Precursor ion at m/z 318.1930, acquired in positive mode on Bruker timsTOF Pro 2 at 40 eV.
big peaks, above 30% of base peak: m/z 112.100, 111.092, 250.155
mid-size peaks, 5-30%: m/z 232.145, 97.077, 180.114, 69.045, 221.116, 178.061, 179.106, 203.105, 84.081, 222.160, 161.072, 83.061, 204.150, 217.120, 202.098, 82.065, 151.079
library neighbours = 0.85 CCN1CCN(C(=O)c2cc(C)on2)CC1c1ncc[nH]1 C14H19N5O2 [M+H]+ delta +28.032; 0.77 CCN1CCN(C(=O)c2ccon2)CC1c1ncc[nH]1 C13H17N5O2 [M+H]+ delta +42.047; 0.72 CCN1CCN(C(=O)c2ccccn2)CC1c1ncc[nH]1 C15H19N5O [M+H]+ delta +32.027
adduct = [M+H]+
formula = C16H23N5O2
groups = amide; tertiary amine; piperazine; imidazole
smiles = CCN1CCN(C(=O)c2cc(C(C)C)on2)CC1c1ncc[nH]1
